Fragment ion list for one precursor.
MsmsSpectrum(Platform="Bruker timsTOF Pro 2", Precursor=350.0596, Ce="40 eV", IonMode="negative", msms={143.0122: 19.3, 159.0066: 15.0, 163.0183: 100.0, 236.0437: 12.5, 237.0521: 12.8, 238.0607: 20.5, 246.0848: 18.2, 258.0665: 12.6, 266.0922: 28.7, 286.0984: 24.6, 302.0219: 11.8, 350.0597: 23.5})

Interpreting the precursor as [M-H]- gives M = 350.0596 + 1.0073, i.e. 351.0669 Da.
Against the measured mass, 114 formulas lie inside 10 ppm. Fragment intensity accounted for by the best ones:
C9H19ClFN3O6S +0.5 ppm, 100%
C13H13F4N3O2S +1.2 ppm, 100%
C11H10FN9O2S +1.9 ppm, 100%
C10H14F5N3O3S -2.1 ppm, 100%
Fragment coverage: C13H13F4N3O2S equals C11H10FN9O2S. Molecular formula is C13H13F4N3O2S (+1.2 ppm, RDBE 7).
Sub-formulas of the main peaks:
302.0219 C11H7F3N3O2S-, loss of C2H5F
163.0183 C7H3F4-, loss of C6H9N3O2S
Suggested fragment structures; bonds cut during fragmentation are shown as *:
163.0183 *c1ccc(C(F)(F)F)cc1F
Structure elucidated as CCn1ncc(C)c1NS(=O)(=O)c1ccc(C(F)(F)F)cc1F; its formula is C13H13F4N3O2S.
